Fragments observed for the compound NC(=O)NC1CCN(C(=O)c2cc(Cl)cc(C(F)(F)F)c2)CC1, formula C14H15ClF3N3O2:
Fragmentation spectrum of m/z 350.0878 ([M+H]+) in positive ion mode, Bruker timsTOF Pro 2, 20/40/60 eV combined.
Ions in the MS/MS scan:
high (> 30 %): 206.9833 [C8H3ClF3O+],333.0616 [C14H13ClF3N2O2+],178.9875 [C7H3ClF3+] | mid (5–30 %): 290.0559 [C13H12ClF3NO+]
Collision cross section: 175.1
